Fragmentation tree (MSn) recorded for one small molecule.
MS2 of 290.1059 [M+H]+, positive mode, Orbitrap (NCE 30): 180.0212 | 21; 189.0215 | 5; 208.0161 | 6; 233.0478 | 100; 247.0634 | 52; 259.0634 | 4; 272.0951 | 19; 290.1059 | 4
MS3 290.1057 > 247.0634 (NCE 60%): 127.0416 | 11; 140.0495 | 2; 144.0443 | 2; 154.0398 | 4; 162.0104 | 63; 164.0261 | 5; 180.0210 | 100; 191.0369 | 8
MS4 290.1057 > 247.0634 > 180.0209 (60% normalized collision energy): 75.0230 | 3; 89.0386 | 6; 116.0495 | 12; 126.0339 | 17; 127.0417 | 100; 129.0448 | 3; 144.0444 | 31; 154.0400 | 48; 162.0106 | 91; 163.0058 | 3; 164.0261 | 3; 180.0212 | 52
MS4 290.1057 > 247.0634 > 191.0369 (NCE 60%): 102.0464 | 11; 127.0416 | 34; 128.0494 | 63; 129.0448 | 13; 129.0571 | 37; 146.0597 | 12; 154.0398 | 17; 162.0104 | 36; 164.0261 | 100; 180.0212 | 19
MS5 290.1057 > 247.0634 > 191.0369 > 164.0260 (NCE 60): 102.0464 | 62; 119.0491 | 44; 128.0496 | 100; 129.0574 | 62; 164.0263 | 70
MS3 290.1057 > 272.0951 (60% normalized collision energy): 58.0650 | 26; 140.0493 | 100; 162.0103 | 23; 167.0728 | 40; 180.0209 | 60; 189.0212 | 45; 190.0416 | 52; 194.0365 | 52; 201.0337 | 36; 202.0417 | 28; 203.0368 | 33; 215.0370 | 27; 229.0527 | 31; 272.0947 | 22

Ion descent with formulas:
C15H17ClN3O+ -(C2H5N)-> C13H12ClN2O+ -(C3H4O)-> C10H8ClN2+ -(CHN)-> C9H7ClN+
C15H17ClN3O+ -(H2O)-> C15H15ClN3+
1. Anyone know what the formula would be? C15H16ClN3O
2. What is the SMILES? c1cccc2nc(C(=O)N3CCN(C)CC3)cc(Cl)c12
